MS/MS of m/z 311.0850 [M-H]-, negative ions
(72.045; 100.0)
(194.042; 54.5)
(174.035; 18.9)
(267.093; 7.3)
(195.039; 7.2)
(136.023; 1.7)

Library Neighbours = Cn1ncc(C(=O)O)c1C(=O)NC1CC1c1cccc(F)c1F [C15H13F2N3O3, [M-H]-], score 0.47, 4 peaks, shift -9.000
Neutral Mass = 312.0922
Candidate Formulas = C14H14F2N2O4 (+0.4 ppm), C8H15F2N6O3P (+3.7 ppm), C11H21ClN2O4S (+3.9 ppm), C9H14F6N2O3 (+4.5 ppm), C14H17FN2O3S (-6.8 ppm); 59 CHNOPSFCl formulas within 10 ppm
Formula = C14H14F2N2O4
Groups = carboxylic acid, amide, lactam, benzene ring, aryl fluoride
Smiles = CC(C(=O)O)C(=O)NC1CC(=O)N(c2c(F)cccc2F)C1
Instrument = Bruker timsTOF Pro 2
Collision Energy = 20 eV
Ccs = 182.1
